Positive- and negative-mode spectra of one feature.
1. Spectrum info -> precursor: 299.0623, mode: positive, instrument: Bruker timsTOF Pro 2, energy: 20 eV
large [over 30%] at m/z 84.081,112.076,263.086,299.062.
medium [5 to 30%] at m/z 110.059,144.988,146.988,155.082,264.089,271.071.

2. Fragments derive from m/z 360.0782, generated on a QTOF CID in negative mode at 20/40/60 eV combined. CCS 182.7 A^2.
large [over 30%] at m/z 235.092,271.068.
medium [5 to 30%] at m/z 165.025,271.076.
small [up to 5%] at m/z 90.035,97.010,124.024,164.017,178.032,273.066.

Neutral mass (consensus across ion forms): 315.0816 from 299.0623 as [M+H-NH3]+, 315.0800 from 360.0782 as [M+HCOO]-
Anyone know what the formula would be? C13H18ClN3O2S. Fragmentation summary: from the [M+H-NH3]+ precursor, 263.086 C13H15N2O2S+, 155.082 C7H11N2O2+, 144.988 C6H6ClS+, 112.076 C6H10NO+, 84.081 C5H10N+. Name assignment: N3-[2-(5-chlorothiophen-2-yl)ethyl]piperidine-1,3-dicarboxamide. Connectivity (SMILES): NC(=O)N1CCCC(C(=O)NCCc2ccc(Cl)s2)C1.
